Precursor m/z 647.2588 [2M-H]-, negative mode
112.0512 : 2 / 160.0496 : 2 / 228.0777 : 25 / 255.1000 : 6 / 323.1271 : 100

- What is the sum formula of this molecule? C16H16N6O2
- Structure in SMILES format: N(Cc1n[nH]c(C)n1)C(=O)c1cccc(-c2noc(C3CC3)n2)c1
- Instrument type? Bruker timsTOF Pro 2
- Collision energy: 40 eV
- CCS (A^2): 239.8
